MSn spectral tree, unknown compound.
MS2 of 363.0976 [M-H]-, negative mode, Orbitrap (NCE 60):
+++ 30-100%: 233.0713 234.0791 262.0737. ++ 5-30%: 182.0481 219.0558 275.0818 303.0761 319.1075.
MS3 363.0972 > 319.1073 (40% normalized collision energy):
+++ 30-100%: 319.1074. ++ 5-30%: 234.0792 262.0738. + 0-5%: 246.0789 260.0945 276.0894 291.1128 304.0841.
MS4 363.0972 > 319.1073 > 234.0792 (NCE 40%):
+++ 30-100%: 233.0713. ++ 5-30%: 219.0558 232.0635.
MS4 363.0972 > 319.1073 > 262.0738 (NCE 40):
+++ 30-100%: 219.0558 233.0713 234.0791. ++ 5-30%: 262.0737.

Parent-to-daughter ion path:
C20H15N2O5- -(CO2)-> C19H15N2O3- -(C4H5O2)-> C15H10N2O-
C20H15N2O5- -(CO2)-> C19H15N2O3- -(C3H5O)-> C16H10N2O2-
{"formula": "C20H16N2O5", "class": "Alkaloids and derivatives / Camptothecins", "np_class": "Alkaloids > Tryptophan alkaloids", "smiles": "c1c2c(nc3ccc(O)cc13)-c1cc3c(c(=O)n1C2)COC(=O)C3(O)CC", "name": "10-Hydroxycamptothecin", "reported_from": "Camptotheca acuminata"}
